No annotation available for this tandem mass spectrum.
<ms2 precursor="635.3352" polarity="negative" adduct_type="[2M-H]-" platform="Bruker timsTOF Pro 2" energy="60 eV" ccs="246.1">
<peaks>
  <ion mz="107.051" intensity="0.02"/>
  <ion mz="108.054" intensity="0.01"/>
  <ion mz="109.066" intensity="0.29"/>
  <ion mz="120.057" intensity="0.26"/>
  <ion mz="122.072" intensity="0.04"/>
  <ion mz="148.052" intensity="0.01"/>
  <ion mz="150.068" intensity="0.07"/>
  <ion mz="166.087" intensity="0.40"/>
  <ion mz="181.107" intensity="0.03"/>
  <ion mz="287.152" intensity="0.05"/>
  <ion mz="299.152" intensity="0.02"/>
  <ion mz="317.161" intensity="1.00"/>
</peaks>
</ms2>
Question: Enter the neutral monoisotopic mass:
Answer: 318.1692
Question: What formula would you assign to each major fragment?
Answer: 317.161 C16H21N4O3-, 287.152 C15H19N4O2-, 166.087 C9H12NO2-, 150.068 C7H8N3O-, 122.072 C6H8N3-, 120.057 C6H6N3-, 109.066 C7H9O-
Question: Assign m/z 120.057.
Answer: C6H6N3-
Question: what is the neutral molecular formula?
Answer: C16H22N4O3
Question: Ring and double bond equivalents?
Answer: 8
Question: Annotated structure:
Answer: CCc1cc(C)c(C(=O)N(C)CC2OCCC2c2ncn[nH]2)o1
Question: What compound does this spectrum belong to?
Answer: 5-ethyl-N,3-dimethyl-N-{[(2S,3S)-3-(1H-1,2,4-triazol-5-yl)oxolan-2-yl]methyl}furan-2-carboxamide
